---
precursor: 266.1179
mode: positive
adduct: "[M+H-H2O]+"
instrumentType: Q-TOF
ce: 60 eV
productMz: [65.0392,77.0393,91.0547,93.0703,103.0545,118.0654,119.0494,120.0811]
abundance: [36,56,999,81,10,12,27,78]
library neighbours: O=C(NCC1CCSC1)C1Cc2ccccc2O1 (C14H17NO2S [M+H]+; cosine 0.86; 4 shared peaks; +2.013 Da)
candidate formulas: C10H17N7OS (-1.2 ppm), C17H17NO3 (+1.2 ppm), C12H17F4NO2 (+5.8 ppm), C10H22FN3OS2 (+8.3 ppm), C10H22NO6P (+9.6 ppm); 26 CHNOPSFCl formulas within 10 ppm
formula: C17H17NO3
fragments: 120.0811 C8H10N+, 93.0703 C7H9+, 91.0547 C7H7+, 77.0393 C6H5+, 65.0392 C5H5+
diagnostic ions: 91.0547 = benzyl/tropylium; 77.0393 = phenyl
smiles: O=C(NCc1ccccc1CO)C1COc2ccccc21
